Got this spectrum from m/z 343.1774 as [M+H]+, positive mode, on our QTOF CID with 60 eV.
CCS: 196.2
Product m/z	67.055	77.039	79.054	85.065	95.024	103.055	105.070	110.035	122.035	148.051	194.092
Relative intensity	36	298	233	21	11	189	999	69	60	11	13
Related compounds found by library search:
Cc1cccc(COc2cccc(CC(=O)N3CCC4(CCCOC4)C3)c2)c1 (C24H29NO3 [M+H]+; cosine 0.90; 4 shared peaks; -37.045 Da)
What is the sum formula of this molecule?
C18H22N4O3
Functional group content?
amide, benzene ring, pyrazole
Any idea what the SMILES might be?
Cc1ccccc1CNC(=O)C(=O)Nc1cnn(CC2CCCO2)c1
